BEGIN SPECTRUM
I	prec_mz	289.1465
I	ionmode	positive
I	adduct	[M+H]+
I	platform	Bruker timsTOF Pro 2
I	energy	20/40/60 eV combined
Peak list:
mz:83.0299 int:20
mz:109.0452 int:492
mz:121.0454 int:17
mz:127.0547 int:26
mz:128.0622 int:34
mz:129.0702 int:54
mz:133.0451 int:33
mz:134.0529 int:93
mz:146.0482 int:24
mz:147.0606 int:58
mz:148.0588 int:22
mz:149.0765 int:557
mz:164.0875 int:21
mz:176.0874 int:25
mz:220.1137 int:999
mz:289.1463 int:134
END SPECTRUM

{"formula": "C15H17FN4O", "smiles": "c1ncn(CCC(=O)N2CCc3ccc(F)cc3C2C)n1", "name": "1-(7-fluoro-1-methyl-1,2,3,4-tetrahydroisoquinolin-2-yl)-3-(1H-1,2,4-triazol-1-yl)propan-1-one"}
